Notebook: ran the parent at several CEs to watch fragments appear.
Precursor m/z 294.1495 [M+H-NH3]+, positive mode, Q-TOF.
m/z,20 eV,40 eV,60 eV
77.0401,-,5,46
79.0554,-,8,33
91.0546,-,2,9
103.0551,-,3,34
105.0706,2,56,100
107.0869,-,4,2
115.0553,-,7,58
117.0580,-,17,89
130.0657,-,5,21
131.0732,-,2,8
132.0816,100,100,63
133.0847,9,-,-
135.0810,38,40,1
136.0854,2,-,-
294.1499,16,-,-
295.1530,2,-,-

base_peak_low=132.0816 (C9H10N+); base_peak_high=105.0706 (C8H9+)
Main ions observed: 135.0810 C9H11O+; 132.0816 C9H10N+; 130.0657 C9H8N+; 117.0580 C8H7N+; 115.0553 C9H7+; 105.0706 C8H9+; 103.0551 C8H7+; 79.0554 C6H7+. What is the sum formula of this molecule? C19H22N2O2. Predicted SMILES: C1(N)c2ccccc2CC1NC(=O)Cc1cc(C)ccc1OC.
